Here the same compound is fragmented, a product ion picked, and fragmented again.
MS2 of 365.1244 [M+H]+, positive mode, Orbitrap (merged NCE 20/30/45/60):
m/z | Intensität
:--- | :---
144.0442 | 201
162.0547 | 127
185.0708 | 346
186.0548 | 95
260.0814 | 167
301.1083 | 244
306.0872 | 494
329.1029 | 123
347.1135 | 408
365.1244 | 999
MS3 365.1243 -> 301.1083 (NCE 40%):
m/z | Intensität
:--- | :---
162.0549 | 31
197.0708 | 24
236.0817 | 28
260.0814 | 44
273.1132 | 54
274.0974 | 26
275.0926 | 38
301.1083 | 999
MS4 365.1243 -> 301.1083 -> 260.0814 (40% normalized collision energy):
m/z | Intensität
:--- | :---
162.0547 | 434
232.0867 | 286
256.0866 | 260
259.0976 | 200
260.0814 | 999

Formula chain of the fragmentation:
C19H17N4O4+ -(CH4O3)-> C18H13N4O+ -(C2H3N)-> C16H10N3O+
State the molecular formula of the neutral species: C19H16N4O4. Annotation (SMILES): OC(=O)c1ccccc1Nc1cc(C)nc(Nc2cccc(C(=O)O)c2)n1.
